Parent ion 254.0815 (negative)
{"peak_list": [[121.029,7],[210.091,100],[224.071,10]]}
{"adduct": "[M-H]-", "neutral_mass": "255.0895", "formula": "C15H13NO3", "precursor_ion": "C15H12NO3-", "fragments": "210.091 C14H12NO-", "class": "Benzoic acids and derivatives", "smiles": "O=C(NC(C(=O)O)c1ccccc1)c1ccccc1", "name": "(R)-2-Benzamido-2-phenylacetic acid", "instrument": "Orbitrap ID-X", "collision_energy": "NCE 15"}
